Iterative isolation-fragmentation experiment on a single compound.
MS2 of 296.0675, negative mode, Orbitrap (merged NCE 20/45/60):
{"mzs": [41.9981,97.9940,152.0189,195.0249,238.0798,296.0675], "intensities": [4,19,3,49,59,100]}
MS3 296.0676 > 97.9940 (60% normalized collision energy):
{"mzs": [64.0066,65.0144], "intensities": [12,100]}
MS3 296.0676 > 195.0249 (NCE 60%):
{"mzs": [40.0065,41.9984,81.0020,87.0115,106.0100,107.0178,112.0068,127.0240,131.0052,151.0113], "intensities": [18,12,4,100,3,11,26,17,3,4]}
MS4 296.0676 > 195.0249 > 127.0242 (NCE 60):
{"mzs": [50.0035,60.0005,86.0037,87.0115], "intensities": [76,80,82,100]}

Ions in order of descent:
C13H12F2N3OS- -(C10H10F2NO)-> C3H2N2S-
Question: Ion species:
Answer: [M-H]-
Question: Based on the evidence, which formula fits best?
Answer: C13H13F2N3OS
Question: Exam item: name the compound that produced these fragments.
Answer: 3,5-difluoro-4-(propylamino)-N-(1,3-thiazol-2-yl)benzamide
Question: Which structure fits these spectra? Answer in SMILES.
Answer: CCCNc1c(F)cc(C(=O)Nc2nccs2)cc1F
